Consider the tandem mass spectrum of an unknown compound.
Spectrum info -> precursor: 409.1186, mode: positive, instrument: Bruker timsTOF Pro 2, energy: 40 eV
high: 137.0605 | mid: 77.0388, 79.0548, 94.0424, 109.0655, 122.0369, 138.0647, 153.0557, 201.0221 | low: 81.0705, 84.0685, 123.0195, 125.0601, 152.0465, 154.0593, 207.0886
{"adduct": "[M+H]+", "formula": "C17H20N4O6S", "smiles": "COc1ccc(S(=O)(=O)N2CCN(C(=O)c3ccc(=O)[nH]n3)CC2)cc1OC"}
